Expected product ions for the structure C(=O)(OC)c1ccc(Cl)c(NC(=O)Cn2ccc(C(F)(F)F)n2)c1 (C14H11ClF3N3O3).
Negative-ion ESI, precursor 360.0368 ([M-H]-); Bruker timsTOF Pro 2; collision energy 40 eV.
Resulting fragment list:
[
(68.995, 55) CF3-
(68.998, 55)
(109.020, 78) C5H2FN2-
(117.021, 314)
(129.027, 999) C5H3F2N2-
(135.018, 587) C4H2F3N2-
(148.040, 53) C8H6NO2-
(175.013, 236) C6H2F3N2O-
(176.035, 115) C9H6NO3-
(176.038, 98)
(184.016, 355)
(324.064, 57)
]
Ion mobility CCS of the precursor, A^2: 179.6
